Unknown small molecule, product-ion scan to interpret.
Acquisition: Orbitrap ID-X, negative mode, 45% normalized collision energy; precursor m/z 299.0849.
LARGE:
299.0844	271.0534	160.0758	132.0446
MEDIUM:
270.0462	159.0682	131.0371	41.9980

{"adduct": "[M-H]-", "neutral_mass": "300.0932", "precursor_ion": "C16H15N2O2S-", "fragments": "271.0534 C14H11N2O2S-, 160.0758 C10H10NO-, 132.0446 C8H6NO-", "neutral_losses": "C2H4 (ethylene) to 271.0534", "diagnostic_ions": "41.9980 = cyanate", "formula": "C16H16N2O2S", "rdbe": "10", "groups": "amide; lactam; benzene ring; thiophene", "name": "1-ETHYL-2-OXO-N-[(THIOPHEN-2-YL)METHYL]-2,3-DIHYDRO-1H-INDOLE-5-CARBOXAMIDE", "smiles": "CCN1C(=O)Cc2cc(C(=O)NCc3cccs3)ccc21"}
